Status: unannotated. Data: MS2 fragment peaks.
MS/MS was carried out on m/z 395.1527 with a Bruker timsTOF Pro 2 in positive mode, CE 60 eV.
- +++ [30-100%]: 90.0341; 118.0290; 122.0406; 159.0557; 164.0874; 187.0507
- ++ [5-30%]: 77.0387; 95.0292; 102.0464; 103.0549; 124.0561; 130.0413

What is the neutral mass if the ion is [M+H]+? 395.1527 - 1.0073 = 394.1454 Da.
Of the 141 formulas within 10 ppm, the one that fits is C21H19FN4O3 (+3.3 ppm, RDBE 14).
How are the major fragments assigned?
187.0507 C10H7N2O2+, loss of C11H13FN2O
164.0874 C10H11FN+, loss of C11H9N3O3
159.0557 C9H7N2O+, loss of C12H13FN2O2
124.0561 C7H7FN+, loss of C14H13N3O3
122.0406 C7H5FN+, loss of C14H15N3O3
118.0290 C7H4NO+, loss of C14H16FN3O2
95.0292 C6H4F+, loss of C15H16N4O3
90.0341 C6H4N+, loss of C15H16FN3O3
77.0387 C6H5+, loss of C15H15FN4O3; phenyl
Substructures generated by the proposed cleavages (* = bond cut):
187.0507 *C(=O)c1cccc(-c2nnc(C)o2)c1
159.0557 *c1cccc(-c2nnc(C)o2)c1
124.0561 *CN(*)c1ccccc1F
122.0406 *CN(*)c1ccccc1F
Identity: N-[1-(2-fluorophenyl)-2-oxopiperidin-3-yl]-3-(5-methyl-1,3,4-oxadiazol-2-yl)benzamide, C21H19FN4O3, structure Cc1nnc(-c2cccc(C(=O)NC3CCCN(c4ccccc4F)C3=O)c2)o1.
